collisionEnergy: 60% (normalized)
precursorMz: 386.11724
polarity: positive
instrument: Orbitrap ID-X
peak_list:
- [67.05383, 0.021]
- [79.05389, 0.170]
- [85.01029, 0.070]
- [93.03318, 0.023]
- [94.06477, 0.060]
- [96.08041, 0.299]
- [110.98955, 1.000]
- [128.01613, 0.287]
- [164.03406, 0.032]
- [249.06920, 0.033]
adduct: [M+H]+
neutral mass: 385.1096
precursor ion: C19H20N3O4S+
fragments: 128.01613 C5H6NOS+; 110.98955 C5H3OS+; 96.08041 C6H10N+; 85.01029 C4H5S+; 79.05389 C6H7+
formula: C19H19N3O4S
rdbe: 12
groups: amide, urea, benzene ring, piperidine, pyrrolidine, thiophene
smiles: O=C(NC1CC2CC1N(C(=O)Nc1ccc3c(c1)OCO3)C2)c1cccs1
